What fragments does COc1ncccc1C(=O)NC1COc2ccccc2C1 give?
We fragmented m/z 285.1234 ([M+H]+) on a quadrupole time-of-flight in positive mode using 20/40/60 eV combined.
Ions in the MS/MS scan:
77.0392(8)
78.0345(17)
79.0549(5)
80.0503(6)
103.0543(6)
105.0700(18)
108.0448(4)
122.0240(16)
133.0650(6)
136.0396(100)
147.0809(8)
285.1238(30)
CCS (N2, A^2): 165.2
